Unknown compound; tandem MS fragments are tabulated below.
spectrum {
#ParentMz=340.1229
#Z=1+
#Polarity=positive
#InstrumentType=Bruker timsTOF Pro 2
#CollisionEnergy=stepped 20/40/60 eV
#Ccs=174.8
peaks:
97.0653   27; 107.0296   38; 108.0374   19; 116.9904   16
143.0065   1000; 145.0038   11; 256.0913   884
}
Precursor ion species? [M+H]+
Composition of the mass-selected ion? C16H20ClFN3O2+
Assigned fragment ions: 256.0913 C13H16ClFNO+, 143.0065 C7H5ClF+, 107.0296 C7H4F+
Annotation, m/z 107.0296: C7H4F+
What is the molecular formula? C16H19ClFN3O2
Substructures: secondary amine; benzene ring; aryl fluoride; aryl chloride
Canonical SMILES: Cc1noc(C(NCc2ccc(F)c(Cl)c2)C2CCOCC2)n1
